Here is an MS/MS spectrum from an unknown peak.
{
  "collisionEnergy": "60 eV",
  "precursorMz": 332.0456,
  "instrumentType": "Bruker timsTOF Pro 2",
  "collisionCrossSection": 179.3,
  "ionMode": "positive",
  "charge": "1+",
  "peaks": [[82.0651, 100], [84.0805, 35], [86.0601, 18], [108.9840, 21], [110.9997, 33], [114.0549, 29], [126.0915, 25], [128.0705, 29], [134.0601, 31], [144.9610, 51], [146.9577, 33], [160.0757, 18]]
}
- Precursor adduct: [M+H]+
- Deduce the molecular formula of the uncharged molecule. C14H15Cl2NO4
- SMILES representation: O=C(O)C1CCN(C(=O)COc2cc(Cl)cc(Cl)c2)CC1
